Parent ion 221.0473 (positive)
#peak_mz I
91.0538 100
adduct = [M+H]+
formula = C11H9ClN2O
fragments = 91.0538 C7H7+
rdbe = 8
smiles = Clc1cc(OCc2ccccc2)cnn1
name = 5-(benzyloxy)-3-chloropyridazine
instrument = Orbitrap ID-X
collision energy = 15% (normalized)
